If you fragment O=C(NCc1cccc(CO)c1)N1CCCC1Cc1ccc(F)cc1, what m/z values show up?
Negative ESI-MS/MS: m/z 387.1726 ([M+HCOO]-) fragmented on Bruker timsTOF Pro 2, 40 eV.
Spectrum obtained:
intense (>30%)	179.083 [C9H11N2O2-]
moderate (5-30%)	167.094, 178.104 [C11H13FN-]
